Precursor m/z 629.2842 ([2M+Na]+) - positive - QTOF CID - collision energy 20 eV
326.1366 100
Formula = C17H21NO4
Fragments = 326.1366 C17H21NNaO4+
Rdbe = 8
